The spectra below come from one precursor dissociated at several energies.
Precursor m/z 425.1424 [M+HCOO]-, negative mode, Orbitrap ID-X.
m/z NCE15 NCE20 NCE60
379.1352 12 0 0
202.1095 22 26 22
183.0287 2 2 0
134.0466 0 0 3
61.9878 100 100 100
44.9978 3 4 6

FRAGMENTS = 202.1095 C10H12N5-; 61.9878 NO3-
FORMULA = C15H20N6O6
CLASS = Purine nucleosides
SMILES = O=[N+]([O-])OCC1OC(n2cnc3c(NC4CCCC4)ncnc32)C(O)C1O
NAME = Trabodenoson
